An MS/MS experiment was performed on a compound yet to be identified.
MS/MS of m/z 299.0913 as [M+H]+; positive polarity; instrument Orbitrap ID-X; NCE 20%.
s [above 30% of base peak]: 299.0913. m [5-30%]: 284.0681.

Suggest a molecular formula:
C17H14O5
Title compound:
5-Hydroxy-3,7-dimethoxyflavone
What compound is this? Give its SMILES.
COc1cc(O)c2c(=O)c(OC)c(-c3ccccc3)oc2c1
Isolated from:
Kaempferia parviflora, Heliotropium stenophyllum and others
